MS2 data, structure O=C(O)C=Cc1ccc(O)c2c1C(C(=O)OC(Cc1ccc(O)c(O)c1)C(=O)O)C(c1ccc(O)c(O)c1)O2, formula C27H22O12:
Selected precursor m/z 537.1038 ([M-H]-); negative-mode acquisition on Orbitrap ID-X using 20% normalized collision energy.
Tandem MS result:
295.0595 (1000)(C17H11O5-) 185.0241 (192)(C11H5O3-) 313.0700 (82)(C17H13O6-) 197.0450 (39)(C9H9O5-) 109.0297 (30)(C6H5O2-) 493.1119 (29)(C26H21O10-) 135.0451 (25)(C8H7O2-) 179.0348 (20)(C9H7O4-)
